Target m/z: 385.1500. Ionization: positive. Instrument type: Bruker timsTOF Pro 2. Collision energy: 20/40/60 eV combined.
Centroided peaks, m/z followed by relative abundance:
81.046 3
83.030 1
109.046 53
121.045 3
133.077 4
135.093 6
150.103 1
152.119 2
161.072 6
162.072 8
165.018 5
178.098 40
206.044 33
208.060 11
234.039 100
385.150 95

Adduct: [M+H]+
Formula: C20H21FN4OS
Smiles: Cc1nc(Cc2ccc(F)cc2)sc1C(=O)N1CCCC(c2ccn[nH]2)C1
